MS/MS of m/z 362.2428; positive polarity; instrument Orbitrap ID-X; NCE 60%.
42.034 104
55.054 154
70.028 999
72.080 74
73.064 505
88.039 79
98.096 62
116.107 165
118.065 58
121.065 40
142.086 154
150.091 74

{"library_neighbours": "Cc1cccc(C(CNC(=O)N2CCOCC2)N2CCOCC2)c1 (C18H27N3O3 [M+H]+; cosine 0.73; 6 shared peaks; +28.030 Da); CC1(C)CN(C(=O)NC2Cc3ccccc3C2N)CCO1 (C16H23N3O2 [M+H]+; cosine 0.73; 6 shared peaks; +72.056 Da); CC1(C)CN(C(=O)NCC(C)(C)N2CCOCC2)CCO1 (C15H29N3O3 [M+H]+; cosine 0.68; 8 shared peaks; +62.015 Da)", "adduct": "[M+H]+", "candidate_formulas": "C13H28FN9O2 (+1.5 ppm), C10H29F2N9O3 (-1.7 ppm), C20H31N3O3 (-2.8 ppm); 11 CHNOPSFCl formulas within 5 ppm", "formula": "C20H31N3O3", "rdbe": "7", "smiles": "COc1ccc(C(CNC(=O)N2CCOC(C)(C)C2)N2CCCC2)cc1"}
